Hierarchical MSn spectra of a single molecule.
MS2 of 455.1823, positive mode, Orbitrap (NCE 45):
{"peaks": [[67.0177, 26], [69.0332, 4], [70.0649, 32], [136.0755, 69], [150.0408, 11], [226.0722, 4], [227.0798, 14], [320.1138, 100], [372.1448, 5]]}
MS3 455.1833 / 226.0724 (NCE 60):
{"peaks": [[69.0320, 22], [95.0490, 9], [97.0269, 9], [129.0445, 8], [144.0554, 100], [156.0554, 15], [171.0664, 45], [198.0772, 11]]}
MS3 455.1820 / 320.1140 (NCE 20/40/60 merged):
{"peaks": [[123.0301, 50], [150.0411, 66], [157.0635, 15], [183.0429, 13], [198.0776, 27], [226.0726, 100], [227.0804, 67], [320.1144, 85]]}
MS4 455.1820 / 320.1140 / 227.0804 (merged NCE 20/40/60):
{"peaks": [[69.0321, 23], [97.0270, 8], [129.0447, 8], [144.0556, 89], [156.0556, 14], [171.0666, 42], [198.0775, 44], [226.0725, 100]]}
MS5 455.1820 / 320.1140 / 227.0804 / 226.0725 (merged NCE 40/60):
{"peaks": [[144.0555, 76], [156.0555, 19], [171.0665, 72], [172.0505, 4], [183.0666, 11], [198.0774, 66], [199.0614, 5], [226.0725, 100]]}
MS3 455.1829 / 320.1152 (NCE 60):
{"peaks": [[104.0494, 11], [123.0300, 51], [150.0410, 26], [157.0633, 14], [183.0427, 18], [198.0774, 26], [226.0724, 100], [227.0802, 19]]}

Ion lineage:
C25H23N6O3+, minus C14H15NO2 gives C11H8N5O+
C25H23N6O3+, minus C8H9NO gives C17H14N5O2+
C25H23N6O3+, minus C8H9NO gives C17H14N5O2+
{"adduct": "[M+H]+", "formula": "C25H22N6O3", "name": "Tirabrutinib", "smiles": "CC#CC(=O)N1CCC(n2c(=O)n(-c3ccc(Oc4ccccc4)cc3)c3c(N)ncnc32)C1"}
